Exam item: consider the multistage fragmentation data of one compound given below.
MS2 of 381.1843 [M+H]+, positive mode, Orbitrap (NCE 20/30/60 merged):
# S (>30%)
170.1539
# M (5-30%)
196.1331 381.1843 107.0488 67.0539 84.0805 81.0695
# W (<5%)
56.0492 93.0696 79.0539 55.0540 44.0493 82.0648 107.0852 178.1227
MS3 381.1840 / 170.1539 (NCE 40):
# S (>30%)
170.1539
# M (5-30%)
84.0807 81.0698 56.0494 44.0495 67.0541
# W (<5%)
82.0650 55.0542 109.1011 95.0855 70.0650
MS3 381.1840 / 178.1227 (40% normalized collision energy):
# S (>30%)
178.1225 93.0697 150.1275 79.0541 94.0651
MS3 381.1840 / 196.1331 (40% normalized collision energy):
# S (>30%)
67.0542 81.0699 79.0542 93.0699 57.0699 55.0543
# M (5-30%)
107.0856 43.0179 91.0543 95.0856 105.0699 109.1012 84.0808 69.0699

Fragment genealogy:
C19H29N2O4S+, minus C9H9NO3S gives C10H20NO+
C19H29N2O4S+, minus C8H13NO3S gives C11H16NO+
C19H29N2O4S+, minus C8H11NO2S gives C11H18NO2+
Which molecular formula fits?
C19H28N2O4S
Connectivity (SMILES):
CS(=O)(=O)c1ccc(CNC(=O)N2CCC(C3CCOCC3)CC2)cc1
